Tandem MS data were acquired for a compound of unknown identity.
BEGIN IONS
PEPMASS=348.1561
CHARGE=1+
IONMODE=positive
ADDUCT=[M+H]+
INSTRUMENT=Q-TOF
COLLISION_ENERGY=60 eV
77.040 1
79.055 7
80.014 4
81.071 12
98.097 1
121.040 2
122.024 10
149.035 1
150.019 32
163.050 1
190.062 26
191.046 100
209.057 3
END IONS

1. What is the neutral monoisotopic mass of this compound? 347.1481
2. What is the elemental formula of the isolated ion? C17H22N3O5+
3. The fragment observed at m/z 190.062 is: C9H8N3O2+
4. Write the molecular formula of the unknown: C17H21N3O5
5. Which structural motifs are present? ester; amide; methoxy; furan; pyrimidine
6. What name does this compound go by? methyl 1-{3,6-dimethyl-4-oxo-3H,4H-furo[2,3-d]pyrimidine-5-amido}cyclohexane-1-carboxylate
7. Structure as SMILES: COC(=O)C1(NC(=O)c2c(C)oc3ncn(C)c(=O)c23)CCCCC1
